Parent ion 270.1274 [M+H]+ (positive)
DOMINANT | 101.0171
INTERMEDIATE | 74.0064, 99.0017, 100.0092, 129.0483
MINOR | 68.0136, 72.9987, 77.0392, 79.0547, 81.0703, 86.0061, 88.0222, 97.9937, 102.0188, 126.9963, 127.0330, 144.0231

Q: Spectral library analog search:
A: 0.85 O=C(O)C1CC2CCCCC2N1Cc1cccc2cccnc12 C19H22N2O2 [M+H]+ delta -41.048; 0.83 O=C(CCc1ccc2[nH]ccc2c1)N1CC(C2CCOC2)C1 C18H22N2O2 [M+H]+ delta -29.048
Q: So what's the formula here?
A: C12H19N3O2S
Q: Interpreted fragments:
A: 129.0483 C5H9N2S+, 101.0171 C3H5N2S+, 100.0092 C3H4N2S+
Q: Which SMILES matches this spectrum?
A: CCNc1ncc(C(=O)NC2CCCCC2O)s1
Q: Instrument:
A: Bruker timsTOF Pro 2
Q: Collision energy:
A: 60 eV
Q: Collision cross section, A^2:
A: 169.9
